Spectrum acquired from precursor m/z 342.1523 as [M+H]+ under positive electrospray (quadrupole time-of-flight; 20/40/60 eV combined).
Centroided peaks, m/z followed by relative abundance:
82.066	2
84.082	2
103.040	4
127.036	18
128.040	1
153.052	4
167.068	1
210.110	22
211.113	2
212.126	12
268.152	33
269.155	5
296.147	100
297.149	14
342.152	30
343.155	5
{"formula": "C17H21F2NO4", "groups": "carboxylic acid, amide, methoxy, benzene ring, piperidine, aryl fluoride", "smiles": "COC(C)(C(=O)O)C(=O)N1CCC(Cc2ccc(F)c(F)c2)CC1", "name": "3-{4-[(3,4-difluorophenyl)methyl]piperidin-1-yl}-2-methoxy-2-methyl-3-oxopropanoic acid"}
